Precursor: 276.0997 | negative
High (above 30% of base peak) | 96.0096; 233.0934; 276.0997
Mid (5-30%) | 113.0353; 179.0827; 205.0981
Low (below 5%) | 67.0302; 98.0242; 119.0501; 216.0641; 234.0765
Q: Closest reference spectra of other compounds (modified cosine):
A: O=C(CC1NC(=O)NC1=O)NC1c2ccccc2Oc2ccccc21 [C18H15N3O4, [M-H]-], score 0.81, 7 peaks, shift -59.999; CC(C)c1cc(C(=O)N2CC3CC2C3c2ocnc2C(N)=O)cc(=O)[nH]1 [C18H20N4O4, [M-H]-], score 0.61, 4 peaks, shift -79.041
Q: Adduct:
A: [M-H]-
Q: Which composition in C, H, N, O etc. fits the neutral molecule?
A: C13H15N3O4
Q: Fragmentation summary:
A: 233.0934 C12H13N2O3-; 205.0981 C11H13N2O2-; 96.0096 C4H2NO2-
Q: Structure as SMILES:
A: C1CCc2occc2C1NC(=O)CC1NC(=O)NC1=O
Q: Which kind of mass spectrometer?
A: Bruker timsTOF Pro 2
Q: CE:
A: stepped 20/40/60 eV
Q: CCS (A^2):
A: 165.9
